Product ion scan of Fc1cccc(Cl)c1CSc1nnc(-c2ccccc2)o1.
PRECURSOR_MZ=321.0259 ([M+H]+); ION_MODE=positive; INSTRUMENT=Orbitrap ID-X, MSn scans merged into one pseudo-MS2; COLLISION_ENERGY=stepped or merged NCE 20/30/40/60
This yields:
strong (>30%): 107.0291 [C7H4F+] 143.0057 [C7H5ClF+]
medium (5-30%): 57.0134 83.0290 108.0369 [C7H5F+] 116.9901 321.0261 [C15H11ClFN2OS+]
weak (<5%): 72.9838 81.0134
